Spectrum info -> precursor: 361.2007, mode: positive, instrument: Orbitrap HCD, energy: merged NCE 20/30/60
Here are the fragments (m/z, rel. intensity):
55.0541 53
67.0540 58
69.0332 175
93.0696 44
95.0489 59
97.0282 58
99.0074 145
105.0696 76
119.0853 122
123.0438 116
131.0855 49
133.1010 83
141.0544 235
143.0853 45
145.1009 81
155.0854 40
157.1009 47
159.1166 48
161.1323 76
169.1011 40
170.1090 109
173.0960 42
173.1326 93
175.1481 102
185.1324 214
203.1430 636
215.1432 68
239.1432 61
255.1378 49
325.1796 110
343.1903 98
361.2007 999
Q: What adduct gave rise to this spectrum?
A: [M+H]+
Q: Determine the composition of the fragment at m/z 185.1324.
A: C14H17+
Q: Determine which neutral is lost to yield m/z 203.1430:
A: C7H10O4
Q: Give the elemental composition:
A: C21H28O5
Q: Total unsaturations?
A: 8
Q: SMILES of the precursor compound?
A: CC1CC(=O)C2=C(O1)OC1(C)CCC3C(C)(C)C4OC4C(=O)C3(C)C1C2
